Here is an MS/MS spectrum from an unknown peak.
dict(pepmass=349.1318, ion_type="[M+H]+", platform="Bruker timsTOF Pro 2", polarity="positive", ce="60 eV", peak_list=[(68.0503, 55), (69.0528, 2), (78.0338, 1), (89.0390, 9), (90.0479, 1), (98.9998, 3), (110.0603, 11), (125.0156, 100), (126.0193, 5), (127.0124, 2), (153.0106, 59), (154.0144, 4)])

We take [M+H]+, so the intact neutral weighs 349.1318 - 1.0073 = 348.1245 Da.
At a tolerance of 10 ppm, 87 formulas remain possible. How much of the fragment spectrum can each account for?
C13H18F2N4O5 0.0 ppm, 99%
C18H21ClN2O3 +1.3 ppm, 99%
C17H21N2O4P +1.8 ppm, 99%
C16H20N4O3S -3.1 ppm, 99%
Tie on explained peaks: C18H21ClN2O3 vs C13H18F2N4O5. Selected C18H21ClN2O3 at +1.3 ppm, RDBE 9.
Fragment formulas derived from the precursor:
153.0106 C8H6ClO+, loss of C10H16N2O2
125.0156 C7H6Cl+, loss of C11H16N2O3; chlorobenzyl
110.0603 C6H8NO+, loss of C12H14ClNO2
89.0390 C7H5+, loss of C11H17ClN2O3
68.0503 C4H6N+, loss of C14H16ClNO3
Spectrum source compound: Cc1noc(C)c1COC1CCN(C(=O)c2cccc(Cl)c2C)C1, C18H21ClN2O3.
